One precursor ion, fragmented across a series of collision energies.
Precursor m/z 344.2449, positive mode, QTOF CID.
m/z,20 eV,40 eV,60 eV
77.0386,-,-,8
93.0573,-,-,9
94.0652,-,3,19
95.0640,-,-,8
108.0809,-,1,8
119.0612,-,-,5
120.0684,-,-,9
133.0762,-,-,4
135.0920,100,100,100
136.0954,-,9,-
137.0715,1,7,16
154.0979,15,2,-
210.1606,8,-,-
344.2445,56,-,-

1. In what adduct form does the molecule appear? [M+H]+
2. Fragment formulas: 154.0979 C7H12N3O+; 137.0715 C7H9N2O+; 135.0920 C8H11N2+; 94.0652 C6H8N+
3. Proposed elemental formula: C19H29N5O
4. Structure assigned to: 1-tert-butyl-N-(1-methyl-4,5,6,7-tetrahydro-1H-indazol-4-yl)-5-(propan-2-yl)-1H-pyrazole-3-carboxamide
5. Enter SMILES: N(C(=O)c1cc(C(C)C)n(C(C)(C)C)n1)C1CCCc2c1cnn2C
